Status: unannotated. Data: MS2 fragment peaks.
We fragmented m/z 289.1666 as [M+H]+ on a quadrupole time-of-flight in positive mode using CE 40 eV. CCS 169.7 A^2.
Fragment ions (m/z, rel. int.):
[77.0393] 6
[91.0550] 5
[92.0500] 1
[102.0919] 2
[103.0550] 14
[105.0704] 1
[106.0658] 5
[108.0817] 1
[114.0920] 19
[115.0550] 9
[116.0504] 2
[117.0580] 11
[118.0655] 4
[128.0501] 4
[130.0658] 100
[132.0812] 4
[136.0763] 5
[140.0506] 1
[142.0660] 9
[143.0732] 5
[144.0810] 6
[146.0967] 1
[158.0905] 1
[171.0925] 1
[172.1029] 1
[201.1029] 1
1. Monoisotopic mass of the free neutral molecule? 288.1586
2. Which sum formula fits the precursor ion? C15H21N4O2+
3. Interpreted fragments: 114.0920 C6H12NO+, 91.0550 C7H7+, 77.0393 C6H5+
4. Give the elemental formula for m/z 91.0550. C7H7+
5. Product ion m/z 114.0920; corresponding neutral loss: C9H9N3O
6. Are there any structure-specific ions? 91.0550 = benzyl/tropylium, 77.0393 = phenyl
7. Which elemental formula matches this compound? C15H20N4O2
8. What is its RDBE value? 8
9. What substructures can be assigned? alcohol, tertiary amine, benzene ring, morpholine
10. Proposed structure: CC1COCCN1Cc1cn(-c2ccccc2CO)nn1
